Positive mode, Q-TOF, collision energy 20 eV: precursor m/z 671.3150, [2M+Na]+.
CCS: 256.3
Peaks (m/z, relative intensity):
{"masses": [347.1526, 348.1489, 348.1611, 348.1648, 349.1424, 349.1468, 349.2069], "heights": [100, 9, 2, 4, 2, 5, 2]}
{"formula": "C15H24N4O2S"}
